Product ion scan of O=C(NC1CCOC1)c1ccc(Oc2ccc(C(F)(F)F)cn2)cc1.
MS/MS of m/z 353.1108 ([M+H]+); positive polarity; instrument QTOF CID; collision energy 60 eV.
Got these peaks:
116.050 22
126.015 44
141.058 206
146.022 237
163.035 37
164.032 34
168.045 36
169.052 90
170.040 22
183.042 25
184.037 24
190.046 128
209.045 59
210.053 75
218.041 205
238.048 999
266.043 96
Ion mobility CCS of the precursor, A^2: 185.4
